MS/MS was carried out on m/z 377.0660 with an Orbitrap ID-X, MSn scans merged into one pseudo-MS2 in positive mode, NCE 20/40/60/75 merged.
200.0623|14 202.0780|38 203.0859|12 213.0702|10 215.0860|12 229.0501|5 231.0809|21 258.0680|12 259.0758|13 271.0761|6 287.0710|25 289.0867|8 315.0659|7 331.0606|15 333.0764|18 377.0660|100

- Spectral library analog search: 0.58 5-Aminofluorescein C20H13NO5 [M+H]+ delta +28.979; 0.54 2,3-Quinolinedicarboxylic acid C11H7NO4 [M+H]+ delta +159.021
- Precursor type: [M+H]+
- Molecular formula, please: C21H12O7
- Looking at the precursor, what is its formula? C21H13O7+
- Number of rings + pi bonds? 16
- Which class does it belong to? 1-benzopyrans
- Functional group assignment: carboxylic acid, lactone, phenol, benzene ring
- Structural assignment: O=C(O)c1ccc2c(c1)C(=O)OC21c2ccc(O)cc2Oc2cc(O)ccc21
- Proper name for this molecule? 5-Carboxyfluorescein
